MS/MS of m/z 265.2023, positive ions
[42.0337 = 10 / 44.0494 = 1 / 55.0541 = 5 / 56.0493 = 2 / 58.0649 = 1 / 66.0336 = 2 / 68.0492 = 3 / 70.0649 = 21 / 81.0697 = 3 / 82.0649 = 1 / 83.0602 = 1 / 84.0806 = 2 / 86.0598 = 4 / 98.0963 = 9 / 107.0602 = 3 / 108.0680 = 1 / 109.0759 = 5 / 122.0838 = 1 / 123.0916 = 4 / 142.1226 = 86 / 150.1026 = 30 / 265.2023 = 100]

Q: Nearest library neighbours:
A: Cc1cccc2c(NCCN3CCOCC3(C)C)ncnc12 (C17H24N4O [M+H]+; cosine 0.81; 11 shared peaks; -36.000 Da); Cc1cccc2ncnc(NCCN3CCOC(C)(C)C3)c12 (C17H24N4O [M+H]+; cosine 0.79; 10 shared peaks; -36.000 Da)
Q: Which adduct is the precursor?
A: [M+H]+
Q: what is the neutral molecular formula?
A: C14H24N4O
Q: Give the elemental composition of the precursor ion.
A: C14H25N4O+
Q: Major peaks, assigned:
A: 150.1026 C8H12N3+, 142.1226 C8H16NO+, 123.0916 C7H11N2+, 109.0759 C6H9N2+, 98.0963 C6H12N+, 70.0649 C4H8N+, 55.0541 C4H7+, 42.0337 C2H4N+
Q: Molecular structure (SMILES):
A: Cc1cc(NCCN2CCOC(C)(C)C2)nc(C)n1
Q: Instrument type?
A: Orbitrap ID-X
Q: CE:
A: stepped or merged NCE 20/45/60
